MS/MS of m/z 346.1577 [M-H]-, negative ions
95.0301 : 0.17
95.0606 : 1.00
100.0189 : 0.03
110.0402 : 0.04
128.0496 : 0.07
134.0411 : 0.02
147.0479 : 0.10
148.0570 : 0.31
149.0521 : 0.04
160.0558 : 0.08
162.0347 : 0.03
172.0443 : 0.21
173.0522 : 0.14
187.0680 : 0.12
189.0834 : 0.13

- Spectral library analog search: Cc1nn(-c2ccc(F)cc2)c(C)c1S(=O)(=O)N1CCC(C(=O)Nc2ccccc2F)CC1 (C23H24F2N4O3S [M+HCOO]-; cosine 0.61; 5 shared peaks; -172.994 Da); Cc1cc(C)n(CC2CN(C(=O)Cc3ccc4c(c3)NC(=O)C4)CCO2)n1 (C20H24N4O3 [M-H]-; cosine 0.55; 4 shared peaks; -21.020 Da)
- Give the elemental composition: C18H22FN3O3
- Functional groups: carboxylic acid, amide, benzene ring, pyrazole, aryl fluoride
- What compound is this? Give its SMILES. Cc1nn(-c2ccc(F)cc2)c(C)c1C(=O)NC(CC(C)C)C(=O)O
- Instrument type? Bruker timsTOF Pro 2
- Which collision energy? 60 eV
- Collision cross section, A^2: 193.2
